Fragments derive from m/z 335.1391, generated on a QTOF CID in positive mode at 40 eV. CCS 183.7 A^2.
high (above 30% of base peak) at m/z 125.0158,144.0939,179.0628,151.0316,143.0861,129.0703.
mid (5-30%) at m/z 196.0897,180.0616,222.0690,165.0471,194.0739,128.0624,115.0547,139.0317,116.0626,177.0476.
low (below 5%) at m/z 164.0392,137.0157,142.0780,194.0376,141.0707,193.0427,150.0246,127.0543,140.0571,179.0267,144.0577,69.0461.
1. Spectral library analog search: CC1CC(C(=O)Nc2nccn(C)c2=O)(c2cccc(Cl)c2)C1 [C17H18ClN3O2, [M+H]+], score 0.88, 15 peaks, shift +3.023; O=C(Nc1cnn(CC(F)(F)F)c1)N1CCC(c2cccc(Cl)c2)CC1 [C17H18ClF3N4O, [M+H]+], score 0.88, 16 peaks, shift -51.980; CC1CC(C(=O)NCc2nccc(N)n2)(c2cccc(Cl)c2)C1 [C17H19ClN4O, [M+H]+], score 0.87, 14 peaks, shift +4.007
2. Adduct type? [M+H]+
3. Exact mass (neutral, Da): 334.1309
4. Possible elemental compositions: C18H20F2N2S (+0.9 ppm), C15H19ClN6O (+2.8 ppm), C14H23ClN2O5 (+6.8 ppm), C17H28Cl2S (+8.8 ppm); 65 CHNOPSFCl formulas within 10 ppm
5. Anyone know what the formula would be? C15H19ClN6O
6. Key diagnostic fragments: 125.0158 = chlorobenzyl
7. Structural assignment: Cn1nnc(CNC(=O)N2CCC(c3cccc(Cl)c3)CC2)n1
